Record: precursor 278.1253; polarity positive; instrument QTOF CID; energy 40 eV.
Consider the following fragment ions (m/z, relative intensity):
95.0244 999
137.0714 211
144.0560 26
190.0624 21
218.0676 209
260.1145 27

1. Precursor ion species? [M+H]+
2. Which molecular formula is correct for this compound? C12H15N5O3
3. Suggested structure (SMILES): CC(C)n1ccc(C(=O)Nc2ccn(CC(=O)O)n2)n1
